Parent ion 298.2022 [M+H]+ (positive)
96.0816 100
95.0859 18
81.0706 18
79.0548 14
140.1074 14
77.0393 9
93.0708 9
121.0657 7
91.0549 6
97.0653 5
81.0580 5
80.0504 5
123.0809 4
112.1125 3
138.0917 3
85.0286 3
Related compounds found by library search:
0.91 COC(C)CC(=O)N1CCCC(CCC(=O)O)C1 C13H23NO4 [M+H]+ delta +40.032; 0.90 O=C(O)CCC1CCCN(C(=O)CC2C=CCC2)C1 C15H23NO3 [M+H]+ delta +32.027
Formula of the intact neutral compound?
C16H27NO4
Which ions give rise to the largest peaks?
140.1074 C8H14NO+; 96.0816 C6H10N+; 95.0859 C7H11+; 81.0706 C6H9+; 79.0548 C6H7+
Functional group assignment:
carboxylic acid, amide, piperidine
Write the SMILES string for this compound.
O=C(O)CCC1CCCN(C(=O)CCC2CCCCO2)C1
MS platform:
Bruker timsTOF Pro 2
CE:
60 eV
